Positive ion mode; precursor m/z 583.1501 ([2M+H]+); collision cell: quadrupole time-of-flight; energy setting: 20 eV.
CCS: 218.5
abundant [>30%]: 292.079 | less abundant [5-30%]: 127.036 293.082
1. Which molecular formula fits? C15H11F2NO3
2. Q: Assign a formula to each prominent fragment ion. 127.036 C7H5F2+
3. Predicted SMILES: O=C1COc2cccc(OCc3ccc(F)c(F)c3)c2N1
